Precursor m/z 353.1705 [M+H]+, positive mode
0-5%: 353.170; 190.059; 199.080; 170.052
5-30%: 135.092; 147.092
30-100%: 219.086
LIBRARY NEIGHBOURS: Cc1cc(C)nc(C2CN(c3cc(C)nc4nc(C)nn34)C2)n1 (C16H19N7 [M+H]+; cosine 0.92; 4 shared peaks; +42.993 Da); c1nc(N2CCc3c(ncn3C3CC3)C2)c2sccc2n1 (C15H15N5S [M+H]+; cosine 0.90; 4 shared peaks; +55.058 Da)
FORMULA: C16H19F3N6
SMILES: CN(C)c1cc(C(F)(F)F)nc(N2CCc3c(ncn3C3CC3)C2)n1
INSTRUMENT: Bruker timsTOF Pro 2
COLLISION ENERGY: 40 eV
CCS: 183.7
